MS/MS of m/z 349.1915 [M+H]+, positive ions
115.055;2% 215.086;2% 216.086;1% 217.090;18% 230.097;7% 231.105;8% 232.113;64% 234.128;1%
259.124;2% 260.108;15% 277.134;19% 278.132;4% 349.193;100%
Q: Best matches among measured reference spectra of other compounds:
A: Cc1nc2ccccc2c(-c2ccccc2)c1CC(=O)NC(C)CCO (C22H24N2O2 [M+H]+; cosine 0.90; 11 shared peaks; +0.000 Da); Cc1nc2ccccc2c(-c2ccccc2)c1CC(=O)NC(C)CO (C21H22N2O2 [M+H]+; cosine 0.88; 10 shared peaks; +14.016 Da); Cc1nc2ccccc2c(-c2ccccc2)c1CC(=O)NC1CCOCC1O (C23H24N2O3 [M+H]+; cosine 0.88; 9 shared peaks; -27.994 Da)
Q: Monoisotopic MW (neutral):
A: 348.1838
Q: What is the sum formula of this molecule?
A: C22H24N2O2
Q: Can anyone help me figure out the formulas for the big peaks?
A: 277.134 C18H17N2O+, 260.108 C18H14NO+, 232.113 C17H14N+, 231.105 C17H13N+, 217.090 C16H11N+
Q: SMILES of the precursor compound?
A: Cc1nc2ccccc2c(-c2ccccc2)c1CC(=O)NC(C)(C)CO
Q: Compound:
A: N-(1-hydroxy-2-methylpropan-2-yl)-2-(2-methyl-4-phenylquinolin-3-yl)acetamide
Q: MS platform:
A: Bruker timsTOF Pro 2
Q: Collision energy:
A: 20/40/60 eV combined
Q: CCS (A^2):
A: 186.7
